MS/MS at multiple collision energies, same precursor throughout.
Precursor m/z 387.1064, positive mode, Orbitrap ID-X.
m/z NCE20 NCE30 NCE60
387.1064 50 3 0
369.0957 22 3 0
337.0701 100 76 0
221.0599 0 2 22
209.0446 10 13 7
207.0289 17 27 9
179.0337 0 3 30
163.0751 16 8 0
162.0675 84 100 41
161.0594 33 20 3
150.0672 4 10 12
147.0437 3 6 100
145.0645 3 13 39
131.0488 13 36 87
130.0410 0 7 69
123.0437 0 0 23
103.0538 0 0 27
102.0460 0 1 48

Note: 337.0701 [C19H13O6+] is the top peak at low CE, replaced by 147.0437 [C9H7O2+] once the energy is high.
Question: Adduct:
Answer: [M+H]+
Question: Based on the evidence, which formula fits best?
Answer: C20H18O8
Question: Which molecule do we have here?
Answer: Cleomiscosin A
Question: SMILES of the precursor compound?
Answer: COc1cc(C2Oc3c(OC)cc4ccc(=O)oc4c3OC2CO)ccc1O
Question: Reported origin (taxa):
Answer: Hibiscus taiwanensis, Brucea javanica, Jatropha multifida, Hibiscus syriacus and 8 more
